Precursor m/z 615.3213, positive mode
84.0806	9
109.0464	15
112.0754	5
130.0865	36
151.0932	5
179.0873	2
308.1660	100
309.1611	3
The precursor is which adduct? [2M+H]+. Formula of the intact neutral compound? C17H22FNO3. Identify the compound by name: 1-[4-(2-fluorophenyl)-2-methylbutanoyl]-3-methylpyrrolidine-3-carboxylic acid. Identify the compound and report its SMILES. CC(CCc1ccccc1F)C(=O)N1CCC(C)(C(=O)O)C1. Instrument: Bruker timsTOF Pro 2. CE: 20/40/60 eV combined.
